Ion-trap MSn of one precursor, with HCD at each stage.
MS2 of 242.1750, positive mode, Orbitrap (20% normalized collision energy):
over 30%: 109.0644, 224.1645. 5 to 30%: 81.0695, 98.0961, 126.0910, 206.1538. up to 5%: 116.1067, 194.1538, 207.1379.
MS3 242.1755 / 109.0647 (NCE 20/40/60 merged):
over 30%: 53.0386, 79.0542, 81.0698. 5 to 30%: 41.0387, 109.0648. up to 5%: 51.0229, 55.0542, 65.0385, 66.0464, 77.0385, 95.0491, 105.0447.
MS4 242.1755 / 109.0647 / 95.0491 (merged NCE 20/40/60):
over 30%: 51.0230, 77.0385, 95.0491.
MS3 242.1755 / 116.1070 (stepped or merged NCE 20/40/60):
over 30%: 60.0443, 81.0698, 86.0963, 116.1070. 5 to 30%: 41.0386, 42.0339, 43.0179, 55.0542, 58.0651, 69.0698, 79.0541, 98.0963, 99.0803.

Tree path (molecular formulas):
C13H24NO3+, minus C6H15NO2 gives C7H9O+, minus CH2 gives C6H7O+
C13H24NO3+, minus C7H10O2 gives C6H14NO+
ADDUCT	[M+H]+
FORMULA	C13H23NO3
CLASS	Fatty amides
SMILES	CC(O)(CC)C(CO)NC(=O)C(C)=CC=CC
